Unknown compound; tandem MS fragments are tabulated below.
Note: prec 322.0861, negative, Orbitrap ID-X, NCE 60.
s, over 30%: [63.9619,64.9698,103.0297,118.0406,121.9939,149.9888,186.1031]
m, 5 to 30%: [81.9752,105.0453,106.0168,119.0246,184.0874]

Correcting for [M-H]-, the parent compound comes out at 322.0861 + 1.0073 = 323.0934 Da.
Mass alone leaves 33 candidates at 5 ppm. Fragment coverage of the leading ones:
C9H18ClN7O2S +0.8 ppm, 92%
C12H19F2N3OS2 -1.2 ppm, 60%
C14H17N3O4S -1.9 ppm, 100%
C14H17N3O4S (-1.9 ppm, RDBE 8) gives the best fit to the product ions.
Fragment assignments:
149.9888 C6H2N2OS-, loss of C8H14NO3
121.9939 C5H2N2S-, loss of C9H14NO4
105.0453 C6H5N2-, loss of C8H11NO4S
103.0297 C6H3N2-, loss of C8H13NO4S
64.9698 HO2S-, loss of C14H15N3O2
63.9619 O2S-, loss of C14H16N3O2
Bond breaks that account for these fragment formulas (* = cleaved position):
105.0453 *c1cncc(C#N)c1
103.0297 *c1cncc(C#N)c1
The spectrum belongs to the C14H17N3O4S compound OC(=O)CCN(C1CCCC1)S(=O)(=O)c1cncc(C#N)c1.
